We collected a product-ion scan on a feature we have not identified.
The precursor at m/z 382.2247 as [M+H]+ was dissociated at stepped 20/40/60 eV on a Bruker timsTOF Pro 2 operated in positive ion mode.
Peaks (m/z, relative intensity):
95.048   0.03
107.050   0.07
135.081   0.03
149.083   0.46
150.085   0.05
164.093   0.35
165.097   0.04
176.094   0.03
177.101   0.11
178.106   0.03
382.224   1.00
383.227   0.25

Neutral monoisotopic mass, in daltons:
381.2165
PRECURSOR_FORMULA:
C21H28N5O2+
Identify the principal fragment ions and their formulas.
176.094 C8H10N5+, 164.093 C7H10N5+, 149.083 C7H9N4+, 107.050 C7H7O+, 95.048 C6H7O+
The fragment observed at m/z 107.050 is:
C7H7O+
Precursor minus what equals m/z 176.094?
C13H18O2
Composition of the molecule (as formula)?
C21H27N5O2
Double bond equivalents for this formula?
11
Functional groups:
benzene ring
Annotated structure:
CCOc1ccc(C2(CNc3ccc4nnc(CC)n4n3)CCOCC2)cc1
Proper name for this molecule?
N-{[4-(4-ethoxyphenyl)oxan-4-yl]methyl}-3-ethyl-[1,2,4]triazolo[4,3-b]pyridazin-6-amine
